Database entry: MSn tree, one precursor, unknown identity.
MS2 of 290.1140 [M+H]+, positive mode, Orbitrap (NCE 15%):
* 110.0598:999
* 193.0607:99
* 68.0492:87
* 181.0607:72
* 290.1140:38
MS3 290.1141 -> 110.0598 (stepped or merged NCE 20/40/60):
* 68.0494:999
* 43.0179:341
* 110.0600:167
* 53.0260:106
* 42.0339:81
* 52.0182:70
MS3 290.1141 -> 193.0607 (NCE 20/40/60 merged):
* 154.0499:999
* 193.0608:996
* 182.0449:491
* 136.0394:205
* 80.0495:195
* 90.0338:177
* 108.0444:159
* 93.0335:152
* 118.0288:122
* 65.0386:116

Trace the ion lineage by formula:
C14H16N3O4+ -(C8H8N2O3)-> C6H8NO+
C14H16N3O4+ -(C5H7NO)-> C9H9N2O3+
formula: C14H15N3O4
smiles: Cc1nc(C(=O)NCc2c(C)noc2C)ccc1C(=O)O
